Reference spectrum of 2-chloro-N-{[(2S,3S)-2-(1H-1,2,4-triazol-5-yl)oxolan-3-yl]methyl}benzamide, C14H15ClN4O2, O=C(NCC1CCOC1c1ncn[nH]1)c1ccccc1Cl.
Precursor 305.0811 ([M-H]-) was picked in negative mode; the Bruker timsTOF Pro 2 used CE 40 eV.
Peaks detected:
strong (>30%): 108.056 [C5H6N3-]
medium (5-30%): 138.069 147.057 154.006 [C7H5ClNO-] 193.072 [C8H9N4O2-]
weak (<5%): 120.055 [C6H6N3-]
Collision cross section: 176.1
